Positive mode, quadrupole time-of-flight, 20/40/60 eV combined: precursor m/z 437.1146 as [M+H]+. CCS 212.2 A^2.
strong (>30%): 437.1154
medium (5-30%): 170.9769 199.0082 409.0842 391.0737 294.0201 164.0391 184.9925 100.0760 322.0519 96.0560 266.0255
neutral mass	436.1069
neutral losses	C2H4 (ethylene) to 409.0842
formula	C20H22Cl2N4O3
rdbe	11
groups	amide, benzene ring, morpholine, pyrazole, aryl chloride
name	1-(3,4-dichlorophenyl)-N-{1-[2-(morpholin-4-yl)-2-oxoethyl]-1H-pyrazol-3-yl}cyclobutane-1-carboxamide
smiles	O=C(Cn1ccc(NC(=O)C2(c3ccc(Cl)c(Cl)c3)CCC2)n1)N1CCOCC1
